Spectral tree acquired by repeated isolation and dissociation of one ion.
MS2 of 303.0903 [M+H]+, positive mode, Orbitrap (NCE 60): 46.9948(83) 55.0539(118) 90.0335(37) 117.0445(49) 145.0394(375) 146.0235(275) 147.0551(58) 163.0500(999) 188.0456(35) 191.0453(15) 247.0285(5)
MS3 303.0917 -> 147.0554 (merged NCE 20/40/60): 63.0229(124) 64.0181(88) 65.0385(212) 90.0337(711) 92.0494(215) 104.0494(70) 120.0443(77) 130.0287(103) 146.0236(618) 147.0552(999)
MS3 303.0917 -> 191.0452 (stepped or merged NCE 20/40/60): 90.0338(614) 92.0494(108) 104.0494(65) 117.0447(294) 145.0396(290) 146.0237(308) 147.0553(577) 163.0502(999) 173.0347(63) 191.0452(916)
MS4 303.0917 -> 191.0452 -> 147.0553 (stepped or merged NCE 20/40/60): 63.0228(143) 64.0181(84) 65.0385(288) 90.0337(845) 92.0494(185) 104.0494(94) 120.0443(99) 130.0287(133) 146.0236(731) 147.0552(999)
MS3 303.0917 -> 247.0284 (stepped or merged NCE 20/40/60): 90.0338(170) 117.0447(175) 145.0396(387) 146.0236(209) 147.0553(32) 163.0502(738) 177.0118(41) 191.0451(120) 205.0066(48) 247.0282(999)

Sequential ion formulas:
C14H15N4O2S+ -(C4H8)-> C10H7N4O2S+
Which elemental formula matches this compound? C14H14N4O2S. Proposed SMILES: CCCCSc1nc(=O)c2nc3ccccc3c(=O)n2[nH]1.
